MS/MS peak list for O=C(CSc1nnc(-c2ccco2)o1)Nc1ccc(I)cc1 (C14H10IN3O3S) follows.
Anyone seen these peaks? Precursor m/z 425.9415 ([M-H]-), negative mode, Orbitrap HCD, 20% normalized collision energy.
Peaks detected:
**big peaks [above 30% of base peak]** 166.991 [C6H3N2O2S-], 351.958
**mid-size peaks [5-30%]** 41.998 [CNO-], 115.980, 135.019 [C6H3N2O2-], 150.030, 425.941 [C14H9IN3O3S-]
**small peaks [below 5%]** 242.942
